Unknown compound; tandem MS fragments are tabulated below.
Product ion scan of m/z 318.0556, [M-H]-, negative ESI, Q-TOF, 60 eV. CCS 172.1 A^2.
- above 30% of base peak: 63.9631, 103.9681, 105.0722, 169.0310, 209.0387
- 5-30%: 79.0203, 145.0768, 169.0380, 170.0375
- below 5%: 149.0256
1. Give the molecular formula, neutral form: C14H13N3O4S
2. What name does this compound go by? N-[5-(furan-2-yl)-1,3,4-oxadiazol-2-yl]-2,5-dimethylbenzene-1-sulfonamide
3. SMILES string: c1ccoc1-c1nnc(NS(=O)(=O)c2cc(C)ccc2C)o1
